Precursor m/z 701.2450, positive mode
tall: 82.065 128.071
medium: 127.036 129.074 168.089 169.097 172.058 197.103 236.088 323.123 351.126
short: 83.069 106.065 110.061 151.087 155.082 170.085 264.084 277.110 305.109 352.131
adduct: [2M+H]+
neutral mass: 350.1190
formula: C16H16F2N4O3
fragments: 236.088 C13H12F2NO+; 128.071 C6H10NO2+; 82.065 C5H8N+
groups: carboxylic acid; amide; benzene ring; aryl fluoride
smiles: O=C(Cc1cccc(F)c1F)NC1CC(C(=O)O)CC1n1ccnn1
instrument: Bruker timsTOF Pro 2
collision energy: 60 eV
ccs: 233.0
